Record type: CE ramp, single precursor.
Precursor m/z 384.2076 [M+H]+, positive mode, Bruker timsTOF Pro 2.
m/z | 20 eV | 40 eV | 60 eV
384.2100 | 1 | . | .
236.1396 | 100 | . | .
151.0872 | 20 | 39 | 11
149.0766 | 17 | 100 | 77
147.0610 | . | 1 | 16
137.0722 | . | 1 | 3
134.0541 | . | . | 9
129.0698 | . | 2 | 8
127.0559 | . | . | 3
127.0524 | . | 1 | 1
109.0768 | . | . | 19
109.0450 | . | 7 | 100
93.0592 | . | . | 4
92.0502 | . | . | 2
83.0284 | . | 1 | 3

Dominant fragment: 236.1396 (C12H18N3O2+) at low energy, 109.0450 (C7H6F+) at high energy.
FRAGMENTS	236.1396 C12H18N3O2+, 149.0766 C10H10F+, 147.0610 C10H8F+, 109.0450 C7H6F+
FORMULA	C22H26FN3O2
SMILES	c1(NC(C)=O)ccc(NC(=O)CN(CC)C2CCCc3ccc(F)cc32)cc1
